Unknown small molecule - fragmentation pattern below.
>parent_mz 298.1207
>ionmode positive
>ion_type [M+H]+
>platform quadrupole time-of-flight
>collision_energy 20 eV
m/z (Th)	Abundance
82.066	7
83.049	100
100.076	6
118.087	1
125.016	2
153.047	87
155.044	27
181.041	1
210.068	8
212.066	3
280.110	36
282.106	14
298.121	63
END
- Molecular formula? C15H20ClNO3
- Report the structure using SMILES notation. CC(C)(C(=O)NCC1(O)CCOC1)c1cccc(Cl)c1
- Which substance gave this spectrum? 2-(3-chlorophenyl)-N-[(3-hydroxyoxolan-3-yl)methyl]-2-methylpropanamide
